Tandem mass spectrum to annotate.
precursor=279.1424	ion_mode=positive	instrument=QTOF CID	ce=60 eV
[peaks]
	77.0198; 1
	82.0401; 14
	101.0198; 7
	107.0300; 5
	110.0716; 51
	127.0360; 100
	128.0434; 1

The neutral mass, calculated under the [M+H]+ assumption, is 279.1424 - 1.0073 = 278.1351 Da.
There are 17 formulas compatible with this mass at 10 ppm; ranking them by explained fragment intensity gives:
C14H16F2N4 +3.0 ppm, 100%
C9H14N10O -0.3 ppm, 97%
C11H17F3N4O -1.2 ppm, 97%
Rather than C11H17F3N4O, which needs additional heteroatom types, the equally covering C14H16F2N4 is selected (+3.0 ppm, RDBE 8).
Can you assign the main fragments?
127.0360 C7H5F2+, loss of C7H12N4
110.0716 C5H8N3+, loss of C9H9F2N
107.0300 C7H4F+, loss of C7H13FN4
82.0401 C3H4N3+, loss of C11H13F2N
Fragment-to-structure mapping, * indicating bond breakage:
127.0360 *Cc1c(F)cccc1F
110.0716 *c1nnc2n1CCC2
The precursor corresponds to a C14H16F2N4 species with structure CC(NCc1c(F)cccc1F)c1nnc2n1CCC2.
Note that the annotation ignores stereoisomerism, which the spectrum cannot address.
